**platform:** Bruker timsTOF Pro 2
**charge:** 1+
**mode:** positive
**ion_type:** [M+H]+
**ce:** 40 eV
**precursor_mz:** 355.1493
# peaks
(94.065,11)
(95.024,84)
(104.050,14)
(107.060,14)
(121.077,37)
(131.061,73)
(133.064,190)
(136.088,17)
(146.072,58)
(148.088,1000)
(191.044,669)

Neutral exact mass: 354.1416. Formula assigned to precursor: C15H18F3N6O+. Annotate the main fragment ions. 191.044 C7H6F3N2O+, 146.072 C8H8N3+, 131.061 C8H7N2+, 95.024 C4H3N2O+. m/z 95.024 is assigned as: C4H3N2O+. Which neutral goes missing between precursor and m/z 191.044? C8H12N4. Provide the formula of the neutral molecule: C15H17F3N6O. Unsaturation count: 9. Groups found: amide, aniline nitrogen, pyrrolidine, pyrazole, trifluoromethyl. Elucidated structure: Nc1ccc(C2CCCN2C(=O)c2cnn(CCC(F)(F)F)c2)nn1. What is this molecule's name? 6-{1-[1-(3,3,3-trifluoropropyl)-1H-pyrazole-4-carbonyl]pyrrolidin-2-yl}pyridazin-3-amine.
